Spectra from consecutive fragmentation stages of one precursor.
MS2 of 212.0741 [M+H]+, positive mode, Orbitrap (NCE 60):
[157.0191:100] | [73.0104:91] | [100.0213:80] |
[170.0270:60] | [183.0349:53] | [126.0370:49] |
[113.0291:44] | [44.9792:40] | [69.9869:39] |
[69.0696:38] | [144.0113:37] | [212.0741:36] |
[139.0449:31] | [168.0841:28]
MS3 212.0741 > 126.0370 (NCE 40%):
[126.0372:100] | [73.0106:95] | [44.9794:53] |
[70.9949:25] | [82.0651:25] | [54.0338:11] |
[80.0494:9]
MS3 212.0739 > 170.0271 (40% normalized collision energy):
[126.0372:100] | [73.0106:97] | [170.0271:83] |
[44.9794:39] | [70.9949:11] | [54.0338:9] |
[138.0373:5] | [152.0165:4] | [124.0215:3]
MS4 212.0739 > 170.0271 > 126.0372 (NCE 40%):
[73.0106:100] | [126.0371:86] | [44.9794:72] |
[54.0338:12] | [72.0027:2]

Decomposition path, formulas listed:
C10H14NO2S+ -(C4H6O2)-> C6H8NS+
C10H14NO2S+ -(C3H6)-> C7H8NO2S+ -(CO2)-> C6H8NS+
What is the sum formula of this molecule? C10H13NO2S. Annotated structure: Cc1nc(C2CCCC2)sc1C(=O)O.
